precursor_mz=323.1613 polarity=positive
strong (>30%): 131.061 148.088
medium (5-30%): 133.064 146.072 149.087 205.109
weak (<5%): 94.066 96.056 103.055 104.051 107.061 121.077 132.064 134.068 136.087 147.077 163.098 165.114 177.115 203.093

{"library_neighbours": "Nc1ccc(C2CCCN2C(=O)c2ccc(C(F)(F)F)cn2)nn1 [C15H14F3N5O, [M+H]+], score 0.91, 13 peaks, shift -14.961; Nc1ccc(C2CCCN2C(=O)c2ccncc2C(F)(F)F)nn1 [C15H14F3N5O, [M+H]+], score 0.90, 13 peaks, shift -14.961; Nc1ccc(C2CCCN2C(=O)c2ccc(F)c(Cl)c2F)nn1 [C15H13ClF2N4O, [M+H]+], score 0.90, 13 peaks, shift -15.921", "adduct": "[M+H]+", "formula": "C17H18N6O", "smiles": "Nc1ccc(C2CCCN2C(=O)Cn2ncc3ccccc32)nn1", "instrument": "Bruker timsTOF Pro 2", "collision_energy": "40 eV", "ccs": "174.4"}
